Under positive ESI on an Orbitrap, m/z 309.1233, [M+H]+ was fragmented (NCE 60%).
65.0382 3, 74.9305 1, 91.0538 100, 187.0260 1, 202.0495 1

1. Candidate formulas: C18H16N2O3 (-0.2 ppm), C16H18F2N2S (+0.5 ppm), C11H13FN8O2 (+4.8 ppm); 23 CHNOPSFCl formulas within 5 ppm
2. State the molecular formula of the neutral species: C18H16N2O3
3. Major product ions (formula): 91.0538 C7H7+
4. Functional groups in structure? amide; methoxy; benzene ring
5. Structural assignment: COc1cccc2cc(C(N)=O)c(=NCc3ccccc3)oc12
